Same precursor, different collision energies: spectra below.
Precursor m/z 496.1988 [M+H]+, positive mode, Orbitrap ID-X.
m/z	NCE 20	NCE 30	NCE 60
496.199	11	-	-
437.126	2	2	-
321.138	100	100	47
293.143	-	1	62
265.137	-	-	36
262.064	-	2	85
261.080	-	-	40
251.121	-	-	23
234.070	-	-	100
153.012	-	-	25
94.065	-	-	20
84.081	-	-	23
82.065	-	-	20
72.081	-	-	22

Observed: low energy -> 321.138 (C15H21N4O2S+) base peak; high energy -> 234.070 (C11H12N3OS+) base peak.
1. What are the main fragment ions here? 321.138 C15H21N4O2S+; 293.143 C14H21N4OS+; 262.064 C12H12N3O2S+; 261.080 C12H13N4OS+; 234.070 C11H12N3OS+; 153.012 C6H5N2OS+; 94.065 C6H8N+; 84.081 C5H10N+
2. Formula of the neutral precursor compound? C23H28F3N5O2S
3. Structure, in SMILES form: CCCNC(=O)C1CCCN(c2ccc(SCC(=O)NCc3ccc(C(F)(F)F)cc3)nn2)C1
